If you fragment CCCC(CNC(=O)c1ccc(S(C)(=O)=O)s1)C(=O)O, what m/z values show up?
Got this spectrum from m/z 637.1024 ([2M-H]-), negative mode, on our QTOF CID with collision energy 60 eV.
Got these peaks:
78.9867|2 CH3O2S-; 80.9808|5 C4HS-; 156.0665|16 C7H10NO3-; 160.9739|100 C5H5O2S2-; 203.9799|6 C6H6NO3S2-
Collision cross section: 228.3
